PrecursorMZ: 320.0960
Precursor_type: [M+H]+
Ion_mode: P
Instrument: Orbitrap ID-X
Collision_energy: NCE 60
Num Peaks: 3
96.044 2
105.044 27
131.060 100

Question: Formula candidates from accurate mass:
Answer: C16H15ClFN3O (-0.1 ppm), C13H18FNO5S (-0.8 ppm), C17H13N5S (-1.4 ppm), C12H16F2N3O3P (-3.2 ppm); 25 CHNOPSFCl formulas within 5 ppm
Question: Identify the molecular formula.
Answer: C17H13N5S
Question: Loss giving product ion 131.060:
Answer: C9H7N3S
Question: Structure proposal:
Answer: c12ccccn1cc(CSc1ccc(-c3cccnc3)nn1)n2
